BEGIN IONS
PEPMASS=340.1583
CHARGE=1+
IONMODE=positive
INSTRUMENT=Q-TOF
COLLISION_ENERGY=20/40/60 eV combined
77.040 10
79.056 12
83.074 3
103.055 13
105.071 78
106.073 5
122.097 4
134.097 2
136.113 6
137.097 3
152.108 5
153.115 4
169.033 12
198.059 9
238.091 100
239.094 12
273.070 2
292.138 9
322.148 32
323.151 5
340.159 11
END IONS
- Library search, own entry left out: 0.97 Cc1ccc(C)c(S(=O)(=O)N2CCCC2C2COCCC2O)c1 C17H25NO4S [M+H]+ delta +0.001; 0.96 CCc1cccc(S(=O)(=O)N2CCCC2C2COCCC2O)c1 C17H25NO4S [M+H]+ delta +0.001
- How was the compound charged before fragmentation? [M+H]+
- What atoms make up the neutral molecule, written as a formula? C17H25NO4S
- Precursor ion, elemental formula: C17H26NO4S+
- Identify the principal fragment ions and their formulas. 322.148 C17H24NO3S+; 238.091 C12H16NO2S+; 105.071 C8H9+
- What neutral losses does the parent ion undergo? H2O (water) to 322.148
- Index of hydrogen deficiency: 6
- Which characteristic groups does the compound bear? alcohol, sulfonamide, benzene ring, pyrrolidine
- Translate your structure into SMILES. CCc1ccccc1S(=O)(=O)N1CCCC1C1COCCC1O
- Identify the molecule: 3-[1-(2-ethylbenzenesulfonyl)pyrrolidin-2-yl]oxan-4-ol
